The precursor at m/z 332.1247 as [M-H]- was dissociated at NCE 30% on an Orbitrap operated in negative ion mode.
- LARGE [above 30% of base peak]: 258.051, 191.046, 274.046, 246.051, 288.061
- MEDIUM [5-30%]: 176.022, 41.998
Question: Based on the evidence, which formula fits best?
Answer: C16H19N3O5
Question: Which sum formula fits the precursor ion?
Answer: C16H18N3O5-
Question: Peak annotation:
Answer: 288.061 C13H10N3O5-, 274.046 C12H8N3O5-, 258.051 C12H8N3O4-, 246.051 C11H8N3O4-, 191.046 C9H7N2O3-
Question: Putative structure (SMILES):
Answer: COC1=Cc2c(nc3n(c2=O)C(C)C(=O)NC3(O)C(C)C)OC=C1
